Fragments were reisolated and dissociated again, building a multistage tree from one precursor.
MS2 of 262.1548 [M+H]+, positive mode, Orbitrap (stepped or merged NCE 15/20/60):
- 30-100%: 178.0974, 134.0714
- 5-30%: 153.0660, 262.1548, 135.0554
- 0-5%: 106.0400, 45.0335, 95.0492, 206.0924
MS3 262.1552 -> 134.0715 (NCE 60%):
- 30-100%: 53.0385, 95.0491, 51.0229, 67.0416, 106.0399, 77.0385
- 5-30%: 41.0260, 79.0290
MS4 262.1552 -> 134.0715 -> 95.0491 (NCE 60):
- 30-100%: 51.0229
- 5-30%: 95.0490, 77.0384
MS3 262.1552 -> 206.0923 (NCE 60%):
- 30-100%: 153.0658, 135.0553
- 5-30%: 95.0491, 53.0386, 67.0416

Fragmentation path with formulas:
C14H20N3O2+ -(C7H12O2)-> C7H8N3+
C14H20N3O2+ -(C4H8)-> C10H12N3O2+
Formula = C14H19N3O2
Smiles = O=C(c1n[nH]c2c1CCC2)N1CCOCC1C1CC1
